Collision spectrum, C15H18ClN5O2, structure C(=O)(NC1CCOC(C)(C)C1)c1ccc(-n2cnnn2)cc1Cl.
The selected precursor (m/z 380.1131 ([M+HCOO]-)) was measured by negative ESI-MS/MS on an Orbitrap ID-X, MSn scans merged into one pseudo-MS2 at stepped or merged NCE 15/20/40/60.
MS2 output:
44.9977	13
65.0144	8
115.0302	15
151.0067	100
179.0130	10
306.1013	5
334.1073	83
